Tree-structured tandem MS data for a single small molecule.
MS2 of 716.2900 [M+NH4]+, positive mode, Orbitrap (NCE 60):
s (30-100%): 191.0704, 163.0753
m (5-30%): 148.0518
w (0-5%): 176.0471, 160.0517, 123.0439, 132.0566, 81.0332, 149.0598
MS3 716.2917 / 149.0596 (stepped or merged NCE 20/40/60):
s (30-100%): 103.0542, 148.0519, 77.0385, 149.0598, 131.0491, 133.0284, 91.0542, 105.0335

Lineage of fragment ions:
C36H46NO14+, minus C27H37NO12 gives C9H9O2+
Q: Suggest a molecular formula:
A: C36H42O14
Q: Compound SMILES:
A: COc1ccc(C=CC(=O)OCC2OC(OC(CCc3ccc(O)c(O)c3)CC(=O)CCc3ccc(O)c(O)c3)C(O)C(O)C2O)cc1OC
